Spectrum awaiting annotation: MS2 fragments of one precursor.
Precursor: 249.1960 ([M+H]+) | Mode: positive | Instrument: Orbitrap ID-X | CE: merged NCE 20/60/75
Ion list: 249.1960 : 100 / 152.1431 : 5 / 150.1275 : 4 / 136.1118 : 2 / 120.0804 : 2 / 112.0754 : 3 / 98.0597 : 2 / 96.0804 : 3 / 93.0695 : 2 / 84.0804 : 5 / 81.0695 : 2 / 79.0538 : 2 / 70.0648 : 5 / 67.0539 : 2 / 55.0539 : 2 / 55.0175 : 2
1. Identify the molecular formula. C15H24N2O
2. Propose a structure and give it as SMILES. O=C1CCCC2C3CCCN4CCCC(CN12)C34
3. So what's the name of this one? Sophoridine
